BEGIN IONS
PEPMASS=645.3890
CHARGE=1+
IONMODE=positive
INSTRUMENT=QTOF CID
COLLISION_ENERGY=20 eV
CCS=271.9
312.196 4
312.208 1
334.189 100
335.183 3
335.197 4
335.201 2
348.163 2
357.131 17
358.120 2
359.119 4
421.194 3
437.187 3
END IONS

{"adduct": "[2M+Na]+", "formula": "C19H25N3O", "fragments": "334.189 C19H25N3NaO+", "rdbe": "9"}
